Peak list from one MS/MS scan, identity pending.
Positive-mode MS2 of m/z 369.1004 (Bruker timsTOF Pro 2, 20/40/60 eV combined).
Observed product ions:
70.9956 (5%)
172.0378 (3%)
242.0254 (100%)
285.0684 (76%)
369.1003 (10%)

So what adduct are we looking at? [M+H]+
What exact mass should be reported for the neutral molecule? 368.0919
Precursor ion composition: C16H16F3N4OS+
Product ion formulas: 285.0684 C13H12F3N2S+; 242.0254 C11H7F3NS+
Identify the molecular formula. C16H15F3N4OS
Structural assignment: Cc1nc(CN(C)Cc2csc(-c3ccc(C(F)(F)F)cc3)n2)no1
